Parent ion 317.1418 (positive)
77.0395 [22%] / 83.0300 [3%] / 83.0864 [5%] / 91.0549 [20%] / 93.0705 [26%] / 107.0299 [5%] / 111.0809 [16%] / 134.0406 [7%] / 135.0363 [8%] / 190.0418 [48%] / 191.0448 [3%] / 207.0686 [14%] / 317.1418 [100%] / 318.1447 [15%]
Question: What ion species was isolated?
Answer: [M+H]+
Question: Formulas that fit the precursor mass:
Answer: C16H17FN4O2 (+3.1 ppm), C11H17F5N4O (+7.2 ppm), C11H24O10 (-7.7 ppm), C9H14F2N10O (+7.9 ppm); 47 CHNOPSFCl formulas within 10 ppm
Question: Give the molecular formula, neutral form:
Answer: C16H17FN4O2
Question: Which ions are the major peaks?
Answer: 207.0686 C9H8FN4O+, 190.0418 C9H5FN3O+, 111.0809 C7H11O+
Question: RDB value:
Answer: 10
Question: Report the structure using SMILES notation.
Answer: O=C(NC12CCCC1OCC2)c1cnn(-c2ccc(F)cc2)n1
Question: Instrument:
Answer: Bruker timsTOF Pro 2
Question: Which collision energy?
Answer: 20/40/60 eV combined
Question: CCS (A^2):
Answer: 174.4
